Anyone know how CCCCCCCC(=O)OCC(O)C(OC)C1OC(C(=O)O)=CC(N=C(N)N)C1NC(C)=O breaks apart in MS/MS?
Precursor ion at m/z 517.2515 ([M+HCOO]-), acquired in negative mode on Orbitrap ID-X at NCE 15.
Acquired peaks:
+++ [> 30 %]: 327.1299; 471.2445 [C21H35N4O8-]. ++ [5–30 %]: 143.1074 [C8H15O2-]; 235.0830 [C10H11N4O3-]; 345.1405 [C13H21N4O7-]; 421.2083; 453.2342 [C21H33N4O7-]. + [≤ 5 %]: 277.0933; 283.1405; 301.1504; 309.1195; 412.2068.
